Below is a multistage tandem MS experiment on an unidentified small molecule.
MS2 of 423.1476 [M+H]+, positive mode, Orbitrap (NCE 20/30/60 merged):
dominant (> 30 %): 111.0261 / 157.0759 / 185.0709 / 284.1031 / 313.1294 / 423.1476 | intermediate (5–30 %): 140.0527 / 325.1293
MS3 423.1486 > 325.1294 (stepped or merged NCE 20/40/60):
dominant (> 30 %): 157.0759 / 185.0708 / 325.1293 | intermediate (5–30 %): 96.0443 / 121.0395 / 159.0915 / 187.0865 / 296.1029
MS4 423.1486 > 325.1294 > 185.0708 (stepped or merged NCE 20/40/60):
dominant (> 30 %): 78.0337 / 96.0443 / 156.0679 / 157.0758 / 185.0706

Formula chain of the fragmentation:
C22H23N4O3S+ -(C5H6S)-> C17H17N4O3+ -(C6H8N2O2)-> C11H9N2O+
Formula	C22H22N4O3S
Smiles	O=C1CC(C(=O)N2CCc3nc4ccccn4c(=O)c3C2)CN1CCc1cccs1
